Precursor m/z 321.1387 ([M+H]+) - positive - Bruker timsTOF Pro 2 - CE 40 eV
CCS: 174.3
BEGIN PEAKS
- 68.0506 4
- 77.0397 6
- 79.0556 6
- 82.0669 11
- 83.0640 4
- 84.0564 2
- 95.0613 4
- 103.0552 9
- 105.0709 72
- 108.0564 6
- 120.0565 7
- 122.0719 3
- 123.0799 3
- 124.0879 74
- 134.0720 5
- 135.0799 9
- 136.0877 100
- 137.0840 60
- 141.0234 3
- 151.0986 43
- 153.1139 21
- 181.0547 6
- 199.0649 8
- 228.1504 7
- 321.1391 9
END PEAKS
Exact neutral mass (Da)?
320.1307
What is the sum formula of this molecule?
C15H20N4O2S
Determine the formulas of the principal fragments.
153.1139 C7H13N4+; 151.0986 C7H11N4+; 136.0877 C7H10N3+; 124.0879 C6H10N3+; 105.0709 C8H9+
Candidate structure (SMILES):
Cn1c(CNS(=O)(=O)CCc2ccccc2)nnc1C1CC1
